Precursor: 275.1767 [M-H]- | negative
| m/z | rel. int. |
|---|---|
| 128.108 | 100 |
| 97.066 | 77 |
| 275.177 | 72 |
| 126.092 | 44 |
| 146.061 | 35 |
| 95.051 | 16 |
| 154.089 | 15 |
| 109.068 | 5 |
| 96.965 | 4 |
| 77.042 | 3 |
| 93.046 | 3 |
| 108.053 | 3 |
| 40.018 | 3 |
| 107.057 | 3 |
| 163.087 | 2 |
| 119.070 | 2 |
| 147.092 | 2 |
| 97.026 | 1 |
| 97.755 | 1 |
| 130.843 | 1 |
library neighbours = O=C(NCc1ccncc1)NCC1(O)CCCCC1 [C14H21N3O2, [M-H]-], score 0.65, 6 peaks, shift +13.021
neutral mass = 276.1838
candidate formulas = C16H24N2O2 (+0.7 ppm), C13H25FN2O3 (-3.4 ppm), C14H29O3P (-5.3 ppm); 8 CHNOPSFCl formulas within 10 ppm
formula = C16H24N2O2
fragments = 128.108 C7H14NO-; 126.092 C7H12NO-; 97.066 C6H9O-
name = 3-{[(1S,2R)-2-hydroxycyclohexyl]methyl}-1-[(1R)-1-phenylethyl]urea
smiles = CC(NC(=O)NCC1CCCCC1O)c1ccccc1
instrument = Bruker timsTOF Pro 2
collision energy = 20/40/60 eV combined
ccs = 170.5
